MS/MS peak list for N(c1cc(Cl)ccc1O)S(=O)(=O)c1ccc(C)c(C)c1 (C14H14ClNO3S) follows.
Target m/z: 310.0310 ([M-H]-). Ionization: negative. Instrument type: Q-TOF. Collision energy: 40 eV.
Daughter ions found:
mz <- c(63.963, 105.071, 121.066, 169.033)
intensity <- c(19, 39, 9, 100)
